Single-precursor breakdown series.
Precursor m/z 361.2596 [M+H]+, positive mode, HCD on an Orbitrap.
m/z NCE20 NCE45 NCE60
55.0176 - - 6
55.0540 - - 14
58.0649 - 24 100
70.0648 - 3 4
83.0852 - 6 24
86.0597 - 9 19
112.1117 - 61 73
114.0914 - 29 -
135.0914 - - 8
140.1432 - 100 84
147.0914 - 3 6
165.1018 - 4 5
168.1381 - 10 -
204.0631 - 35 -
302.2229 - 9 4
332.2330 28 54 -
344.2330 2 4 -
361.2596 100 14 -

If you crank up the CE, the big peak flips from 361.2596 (C20H33N4O2+) to 58.0649 (C3H8N+).
fragments: 332.2330 C19H30N3O2+; 140.1432 C9H18N+; 114.0914 C6H12NO+; 112.1117 C7H14N+; 86.0597 C4H8NO+; 83.0852 C6H11+; 58.0649 C3H8N+; 55.0540 C4H7+
formula: C20H32N4O2
smiles: CC(C(=O)N(C)C1CCCCC1)n1cnc2c1CCNC21CCOCC1
